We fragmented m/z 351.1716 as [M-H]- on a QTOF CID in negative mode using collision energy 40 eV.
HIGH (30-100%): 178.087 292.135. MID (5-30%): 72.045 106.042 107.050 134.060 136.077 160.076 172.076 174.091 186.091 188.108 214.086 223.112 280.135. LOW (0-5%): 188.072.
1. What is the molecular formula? C21H24N2O3
2. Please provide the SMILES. CC(=O)N1CCc2ccccc2C1CC(=O)N(C)Cc1cccc(O)c1
